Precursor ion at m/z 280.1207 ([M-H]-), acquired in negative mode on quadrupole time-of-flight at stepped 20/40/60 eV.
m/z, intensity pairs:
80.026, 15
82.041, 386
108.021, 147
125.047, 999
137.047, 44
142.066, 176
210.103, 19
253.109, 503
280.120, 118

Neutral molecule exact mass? 281.1277
Looking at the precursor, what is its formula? C15H14N5O-
Deduce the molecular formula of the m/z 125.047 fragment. C4H5N4O-
What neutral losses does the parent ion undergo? CHN (hydrogen cyanide) to 253.109
MolecularFormula: C15H15N5O
Compute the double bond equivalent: 11
Which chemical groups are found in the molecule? amide, nitrile, benzene ring, pyrrolidine
2D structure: N#CC1CN(C(=O)Cc2nc[nH]n2)CC1c1ccccc1
Name: (3S,4R)-4-phenyl-1-[2-(1H-1,2,4-triazol-3-yl)acetyl]pyrrolidine-3-carbonitrile
